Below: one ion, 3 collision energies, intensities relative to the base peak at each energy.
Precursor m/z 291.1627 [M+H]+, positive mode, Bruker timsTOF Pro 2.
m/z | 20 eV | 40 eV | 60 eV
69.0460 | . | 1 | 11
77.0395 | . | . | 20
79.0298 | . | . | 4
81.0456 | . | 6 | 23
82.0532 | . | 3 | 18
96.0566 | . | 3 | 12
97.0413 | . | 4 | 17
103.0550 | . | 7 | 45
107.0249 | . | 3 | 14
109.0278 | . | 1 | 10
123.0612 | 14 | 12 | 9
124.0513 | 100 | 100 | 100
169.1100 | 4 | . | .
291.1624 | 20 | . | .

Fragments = 124.0513 C5H6N3O+, 123.0612 C8H8F+, 109.0278 C4H3N3O+, 107.0249 C5H3N2O+, 82.0532 C4H6N2+, 69.0460 C3H5N2+
Formula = C15H19FN4O
Smiles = CCN(C(=O)Nc1cnn(C)c1)C(C)c1ccc(F)cc1
